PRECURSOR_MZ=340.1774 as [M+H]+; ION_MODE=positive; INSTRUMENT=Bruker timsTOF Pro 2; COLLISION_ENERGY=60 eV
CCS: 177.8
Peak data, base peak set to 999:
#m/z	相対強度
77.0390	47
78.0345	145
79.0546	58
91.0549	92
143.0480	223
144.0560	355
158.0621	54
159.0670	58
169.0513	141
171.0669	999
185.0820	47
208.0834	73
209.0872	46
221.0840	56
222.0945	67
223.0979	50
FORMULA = C18H21N5O2
SMILES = C(N)(=O)C1CCOC1C1CCN(c2nc3ccccn3c2C#N)CC1
NAME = (2R,3S)-2-(1-{3-cyanoimidazo[1,2-a]pyridin-2-yl}piperidin-4-yl)oxolane-3-carboxamide
